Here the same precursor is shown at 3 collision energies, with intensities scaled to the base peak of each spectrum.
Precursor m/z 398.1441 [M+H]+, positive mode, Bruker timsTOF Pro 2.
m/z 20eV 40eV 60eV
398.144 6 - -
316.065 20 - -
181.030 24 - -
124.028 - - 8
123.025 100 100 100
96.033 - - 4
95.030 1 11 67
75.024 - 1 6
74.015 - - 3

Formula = C19H24FNO5S
Smiles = O=C(OCC(=O)N(C1CCCCC1)C1CCS(=O)(=O)C1)c1ccc(F)cc1
